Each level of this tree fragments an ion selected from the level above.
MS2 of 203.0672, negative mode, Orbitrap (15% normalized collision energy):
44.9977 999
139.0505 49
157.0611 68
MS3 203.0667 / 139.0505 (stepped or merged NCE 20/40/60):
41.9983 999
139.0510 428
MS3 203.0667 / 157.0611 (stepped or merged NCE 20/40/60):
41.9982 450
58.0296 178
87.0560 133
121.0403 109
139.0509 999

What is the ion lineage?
C7H11N2O5-, minus CH4O3 gives C6H7N2O2-
C7H11N2O5-, minus CH2O2 gives C6H9N2O3-
Precursor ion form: [M+HCOO]-
Molecular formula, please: C6H10N2O3
Is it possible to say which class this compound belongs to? Organic acids and derivatives > Carboxylic acids and derivatives > Amino acids, peptides, and analogues
Connectivity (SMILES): C1(O)CC(=O)N(CC(N)=O)C1
Identify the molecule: oxiracetam
